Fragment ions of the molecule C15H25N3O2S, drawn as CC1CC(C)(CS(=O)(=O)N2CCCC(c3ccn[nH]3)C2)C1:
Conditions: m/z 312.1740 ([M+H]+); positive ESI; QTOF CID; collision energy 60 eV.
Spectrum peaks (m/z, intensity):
Strong (> 30 %): m/z 81.046 [C4H5N2+] / 83.061 [C4H7N2+] / 123.093 [C7H11N2+] / 150.103 [C8H12N3+]
Medium (5–30 %): m/z 131.061 [C8H7N2+] / 135.092 [C8H11N2+] / 146.072 / 152.119 [C8H14N3+]
